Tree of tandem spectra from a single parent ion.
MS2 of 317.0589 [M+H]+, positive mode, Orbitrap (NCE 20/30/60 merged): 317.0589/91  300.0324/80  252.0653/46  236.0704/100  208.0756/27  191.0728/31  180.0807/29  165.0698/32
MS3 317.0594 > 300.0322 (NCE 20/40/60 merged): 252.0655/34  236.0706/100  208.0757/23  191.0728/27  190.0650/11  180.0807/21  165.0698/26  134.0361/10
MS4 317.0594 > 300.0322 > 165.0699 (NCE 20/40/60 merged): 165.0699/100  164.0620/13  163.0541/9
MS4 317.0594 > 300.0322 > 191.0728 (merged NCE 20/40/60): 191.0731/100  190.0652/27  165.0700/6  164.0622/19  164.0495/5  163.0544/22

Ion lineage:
C15H13N2O4S+ -(H3N)-> C15H10NO4S+ -(CHO4S)-> C14H9N+
Top-ranked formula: C15H12N2O4S. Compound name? 4-[(2-oxochromen-4-yl)amino]benzenesulfonamide. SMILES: NS(=O)(=O)c1ccc(Nc2cc(=O)oc3ccccc23)cc1.
